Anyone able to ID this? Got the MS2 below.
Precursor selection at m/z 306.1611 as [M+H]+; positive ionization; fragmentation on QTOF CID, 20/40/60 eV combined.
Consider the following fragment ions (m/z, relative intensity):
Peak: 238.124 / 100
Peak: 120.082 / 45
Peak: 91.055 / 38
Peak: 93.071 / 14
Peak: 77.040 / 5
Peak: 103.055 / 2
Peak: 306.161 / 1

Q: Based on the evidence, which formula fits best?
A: C19H19N3O
Q: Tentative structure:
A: O=C(Cc1ccccc1)NCc1ccc(Cn2cccn2)cc1
Q: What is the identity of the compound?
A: 2-phenyl-N-({4-[(1H-pyrazol-1-yl)methyl]phenyl}methyl)acetamide
